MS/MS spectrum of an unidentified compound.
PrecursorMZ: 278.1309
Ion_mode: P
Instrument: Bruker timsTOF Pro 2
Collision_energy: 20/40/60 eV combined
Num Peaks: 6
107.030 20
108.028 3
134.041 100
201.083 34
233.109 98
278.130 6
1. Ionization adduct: [M+H]+
2. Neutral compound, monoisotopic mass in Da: 277.1227
3. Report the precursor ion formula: C14H17FN3O2+
4. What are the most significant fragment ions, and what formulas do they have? 233.109 C13H14FN2O+, 201.083 C12H10FN2+, 134.041 C8H5FN+, 107.030 C7H4F+
5. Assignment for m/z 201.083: C12H10FN2+
6. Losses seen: CH3NO (formamide (or NH3 + CO)) to 233.109
7. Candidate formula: C14H16FN3O2
8. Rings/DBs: 8
9. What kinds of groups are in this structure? amide; methoxy; tertiary amine; nitrile; benzene ring; pyrrolidine; aryl fluoride
10. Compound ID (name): (2S,4S)-1-[(5-cyano-2-fluorophenyl)methyl]-4-methoxypyrrolidine-2-carboxamide
11. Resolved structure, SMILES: COC1CC(C(N)=O)N(Cc2cc(C#N)ccc2F)C1
